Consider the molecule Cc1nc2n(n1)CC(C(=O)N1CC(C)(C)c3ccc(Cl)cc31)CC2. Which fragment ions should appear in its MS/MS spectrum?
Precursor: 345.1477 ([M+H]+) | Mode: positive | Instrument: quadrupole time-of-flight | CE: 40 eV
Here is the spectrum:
mz | Intensity | Annotation
---: | ---: | ---:
110.0720 | 36 | C5H8N3+
131.0735 | 3 | C9H9N+
136.0874 | 92 | C7H10N3+
144.0814 | 4 | C10H10N+
145.0890 | 5 | C10H11N+
159.1048 | 6 | C11H13N+
164.0822 | 21 | C8H10N3O+
166.0426 | 18 | C9H9ClN+
180.0579 | 5 | C10H11ClN+
182.0738 | 28 | C10H13ClN+
194.0737 | 100 | C11H13ClN+
208.0532 | 7 | C11H11ClNO+
236.0842 | 22 | C13H15ClNO+
248.0845 | 4 | C14H15ClNO+
329.1169 | 6 | C17H18ClN4O+
345.1486 | 70 | C18H22ClN4O+
